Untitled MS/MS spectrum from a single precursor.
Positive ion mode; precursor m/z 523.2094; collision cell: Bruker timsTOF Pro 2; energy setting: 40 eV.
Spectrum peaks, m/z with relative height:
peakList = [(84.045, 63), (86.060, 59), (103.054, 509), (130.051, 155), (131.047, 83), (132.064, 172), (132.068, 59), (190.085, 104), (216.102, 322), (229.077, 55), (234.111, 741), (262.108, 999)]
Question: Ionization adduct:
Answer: [2M+H]+
Question: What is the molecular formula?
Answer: C14H15NO4
Question: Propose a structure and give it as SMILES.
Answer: c1cccc2c1C(C(=O)N1CCOCC1C(=O)O)C2
